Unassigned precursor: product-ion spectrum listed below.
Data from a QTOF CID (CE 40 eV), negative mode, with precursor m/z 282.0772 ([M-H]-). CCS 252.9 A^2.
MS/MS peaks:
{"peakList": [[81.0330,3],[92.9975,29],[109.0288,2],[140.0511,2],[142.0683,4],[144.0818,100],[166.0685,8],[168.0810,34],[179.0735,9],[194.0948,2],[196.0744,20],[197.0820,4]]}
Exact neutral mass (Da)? 283.0845. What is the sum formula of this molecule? C16H13NO4. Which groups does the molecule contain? carboxylic acid, amide, benzene ring, furan. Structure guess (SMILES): C(=O)(O)c1ccc(C(=O)N2CC3(CC3)c3ccccc32)o1.
